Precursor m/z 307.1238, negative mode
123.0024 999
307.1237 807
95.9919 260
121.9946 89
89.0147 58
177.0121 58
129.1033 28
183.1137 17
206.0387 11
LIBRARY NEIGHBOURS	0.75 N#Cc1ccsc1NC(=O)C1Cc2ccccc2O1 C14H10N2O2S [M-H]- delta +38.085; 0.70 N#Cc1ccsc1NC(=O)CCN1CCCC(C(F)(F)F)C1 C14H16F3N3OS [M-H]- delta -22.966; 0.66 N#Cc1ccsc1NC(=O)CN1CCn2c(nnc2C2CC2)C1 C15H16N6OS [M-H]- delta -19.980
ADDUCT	[M-H]-
CANDIDATE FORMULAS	C14H20N4O2S (+1.2 ppm), C7H20F3N6O2P (-8.7 ppm), C10H16N10S (+9.9 ppm); 35 CHNOPSFCl formulas within 10 ppm
FORMULA	C14H20N4O2S
GROUPS	amide, tertiary amine, nitrile, thiophene
SMILES	CC(C)CN(CCC(=O)Nc1sccc1C#N)CC(N)=O
INSTRUMENT	Bruker timsTOF Pro 2
COLLISION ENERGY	20/40/60 eV combined
CCS	168.9
